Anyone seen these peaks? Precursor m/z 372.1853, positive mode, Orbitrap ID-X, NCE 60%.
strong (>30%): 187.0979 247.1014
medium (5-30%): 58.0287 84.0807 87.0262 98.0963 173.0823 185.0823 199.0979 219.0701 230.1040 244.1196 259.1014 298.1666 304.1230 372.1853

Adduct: [M+H]+. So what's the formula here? C19H25N5OS. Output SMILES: O=C(Cn1ccnc1-c1ccnc(N2CCSCC2)c1)NC1CCCC1.
